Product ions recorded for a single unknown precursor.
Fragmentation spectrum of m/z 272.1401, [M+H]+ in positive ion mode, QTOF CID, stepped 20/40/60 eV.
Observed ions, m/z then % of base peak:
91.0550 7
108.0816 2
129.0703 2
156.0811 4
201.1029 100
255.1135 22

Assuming [M+H]+, subtracting the adduct gives 272.1401 - 1.0073 = 271.1328 Da for the neutral.
Entry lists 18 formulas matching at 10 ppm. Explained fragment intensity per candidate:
C7H19ClFN7O +1.7 ppm, 89%
C15H17N3O2 +2.8 ppm, 93%
C8H14FN9O +8.4 ppm, 78%
Top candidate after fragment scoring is C15H17N3O2 at +2.8 ppm with RDBE 9.
Key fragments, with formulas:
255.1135 C15H15N2O2+, loss of ammonia (H3N)
201.1029 C12H13N2O+, loss of C3H5NO
91.0550 C7H7+, loss of C8H11N3O2
Give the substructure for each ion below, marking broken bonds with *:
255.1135 *C(=O)CCn1nc(-c2ccc(C)cc2)c(C)cc1=O
201.1029 *n1nc(-c2ccc(C)cc2)c(C)cc1=O
91.0550 *c1ccc(C)cc1
Note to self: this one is Cc1ccc(-c2nn(CCC(N)=O)c(=O)cc2C)cc1, C15H17N3O2.
